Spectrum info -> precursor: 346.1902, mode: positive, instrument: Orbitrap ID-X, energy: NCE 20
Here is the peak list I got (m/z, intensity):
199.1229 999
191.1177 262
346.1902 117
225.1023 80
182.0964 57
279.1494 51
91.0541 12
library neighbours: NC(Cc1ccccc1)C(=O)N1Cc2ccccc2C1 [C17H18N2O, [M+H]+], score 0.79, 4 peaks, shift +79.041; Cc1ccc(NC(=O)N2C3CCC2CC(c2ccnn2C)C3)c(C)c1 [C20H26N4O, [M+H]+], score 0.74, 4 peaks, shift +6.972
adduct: [M+H]+
candidate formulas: C12H29F2N5S2 (-0.9 ppm), C11H25F2N5O5 (+1.6 ppm), C12H21F2N9O (-2.3 ppm), C22H23N3O (-3.4 ppm); 18 CHNOPSFCl formulas within 5 ppm
formula: C22H23N3O
rdbe: 13
smiles: Cc1ccc(NC(=O)N2CCn3cccc3C2c2ccccc2)cc1C
